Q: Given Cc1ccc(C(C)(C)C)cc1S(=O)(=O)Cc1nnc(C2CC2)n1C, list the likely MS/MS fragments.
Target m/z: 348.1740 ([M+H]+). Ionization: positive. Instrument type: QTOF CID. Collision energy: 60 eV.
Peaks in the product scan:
# mz	Relative intensity
78.0340	5
81.0447	22
82.0651	2
95.0604	6
97.0635	5
110.0716	7
111.0790	6
121.0635	4
122.0716	100
134.0718	3
136.0874	90
Ion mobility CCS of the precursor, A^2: 189.4
